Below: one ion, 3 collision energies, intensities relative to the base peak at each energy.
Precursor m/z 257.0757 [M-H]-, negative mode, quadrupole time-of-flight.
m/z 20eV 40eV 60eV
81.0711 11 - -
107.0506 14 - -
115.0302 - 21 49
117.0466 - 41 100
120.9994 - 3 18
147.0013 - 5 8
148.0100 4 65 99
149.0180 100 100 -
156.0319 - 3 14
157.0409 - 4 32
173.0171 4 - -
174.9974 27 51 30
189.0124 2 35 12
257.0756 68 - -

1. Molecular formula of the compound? C14H14N2OS
2. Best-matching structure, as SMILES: C#CCCCCC(=O)Nc1ccc2sncc2c1
